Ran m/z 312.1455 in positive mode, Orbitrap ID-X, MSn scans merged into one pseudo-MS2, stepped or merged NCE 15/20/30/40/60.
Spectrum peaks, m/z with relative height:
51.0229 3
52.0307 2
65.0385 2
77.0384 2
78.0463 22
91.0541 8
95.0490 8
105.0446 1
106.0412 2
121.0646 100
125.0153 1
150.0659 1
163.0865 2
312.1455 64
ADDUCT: [M+H]+
CANDIDATE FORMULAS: C16H17N5O2 (0.0 ppm), C8H18F5N5O2 (+0.5 ppm), C13H21ClF3N3 (+2.0 ppm), C13H26FNO2S2 (-2.2 ppm), C13H18FN5O3 (-3.7 ppm); 14 CHNOPSFCl formulas within 5 ppm
FORMULA: C16H17N5O2
PRECURSOR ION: C16H18N5O2+
SMILES: COc1ccc(Cc2noc(C3CCc4ncnn4C3)n2)cc1
